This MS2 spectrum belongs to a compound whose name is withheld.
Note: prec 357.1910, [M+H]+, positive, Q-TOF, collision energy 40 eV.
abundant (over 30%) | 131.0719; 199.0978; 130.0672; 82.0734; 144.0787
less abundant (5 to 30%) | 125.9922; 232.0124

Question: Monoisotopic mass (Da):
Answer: 356.1848
Question: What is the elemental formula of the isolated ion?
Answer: C19H25N4O3+
Question: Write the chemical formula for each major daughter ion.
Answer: 199.0978 C11H11N4+
Question: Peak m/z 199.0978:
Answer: C11H11N4+
Question: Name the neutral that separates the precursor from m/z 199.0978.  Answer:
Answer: C8H14O3
Question: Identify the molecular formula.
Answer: C19H24N4O3
Question: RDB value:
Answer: 10
Question: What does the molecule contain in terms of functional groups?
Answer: amide, alcohol, benzene ring
Question: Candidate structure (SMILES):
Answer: n1nc(CC(=O)NC2CC(O)C23CCOCC3)c(C)n1-c1ccccc1
